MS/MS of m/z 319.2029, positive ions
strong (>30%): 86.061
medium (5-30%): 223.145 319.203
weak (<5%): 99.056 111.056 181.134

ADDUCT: [M+H]+
NEUTRAL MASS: 318.1943
FORMULA: C18H26N2O3
FRAGMENTS: 223.145 C12H19N2O2+; 181.134 C10H17N2O+; 86.061 C4H8NO+
RDBE: 7
SMILES: CCc1ccc(C2COCCN2C(=O)NCCC2=CCCC2)o1
NAME: N-[2-(cyclopent-1-en-1-yl)ethyl]-3-(5-ethylfuran-2-yl)morpholine-4-carboxamide
INSTRUMENT: Bruker timsTOF Pro 2
COLLISION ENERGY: stepped 20/40/60 eV
CCS: 176.7
